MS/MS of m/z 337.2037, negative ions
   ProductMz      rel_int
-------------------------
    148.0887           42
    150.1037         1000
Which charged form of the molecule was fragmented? [M-H]-
Formula: C20H26N4O
Which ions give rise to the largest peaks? 150.1037 C8H12N3-; 148.0887 C8H10N3-
Library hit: N-[cyclobutyl(phenyl)methyl]-3-(1H-imidazol-2-yl)piperidine-1-carboxamide
Enter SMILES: O=C(NC(c1ccccc1)C1CCC1)N1CCCC(c2ncc[nH]2)C1
MS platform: Bruker timsTOF Pro 2
Which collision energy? 20/40/60 eV combined
CCS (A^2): 182.9
